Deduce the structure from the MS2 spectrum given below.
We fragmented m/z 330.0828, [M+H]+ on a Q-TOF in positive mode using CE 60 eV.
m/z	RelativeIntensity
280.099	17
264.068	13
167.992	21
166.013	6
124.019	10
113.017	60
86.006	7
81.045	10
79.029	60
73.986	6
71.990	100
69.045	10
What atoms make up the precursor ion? C15H13FN5OS+. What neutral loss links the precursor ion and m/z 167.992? C8H10N4. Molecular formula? C15H12FN5OS. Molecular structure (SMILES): Cn1ccnc1Sc1ccc(F)cc1NC(=O)c1cnccn1.
